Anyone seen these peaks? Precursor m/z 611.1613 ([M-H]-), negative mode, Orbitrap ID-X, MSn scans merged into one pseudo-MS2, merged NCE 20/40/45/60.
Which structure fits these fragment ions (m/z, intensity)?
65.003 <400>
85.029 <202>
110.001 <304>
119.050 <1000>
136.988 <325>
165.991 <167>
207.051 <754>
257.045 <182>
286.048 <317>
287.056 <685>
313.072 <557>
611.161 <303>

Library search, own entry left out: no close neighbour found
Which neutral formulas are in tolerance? C27H32O16 (-0.7 ppm), C19H33ClN10O7S2 (+3.6 ppm), C23H36N2O13S2 (+4.4 ppm); 487 CHNOPSFCl formulas within 5 ppm
What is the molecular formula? C27H32O16
Top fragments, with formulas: 287.056 C15H11O6-; 207.051 C7H11O7-; 119.050 C8H7O-
Compound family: Carbohydrates and carbohydrate conjugates
Origin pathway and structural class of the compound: Shikimates and Phenylpropanoids; Flavonoids
Give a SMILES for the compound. c1(C=CC(O)=C2C(=O)C(O)(C3OC(CO)C(O)C(O)C3O)C(=O)C(C3OC(CO)C(O)C(O)C3O)=C2O)ccc(O)cc1
What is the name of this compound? Hydroxysafflor Yellow A
Dominant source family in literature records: Asteraceae
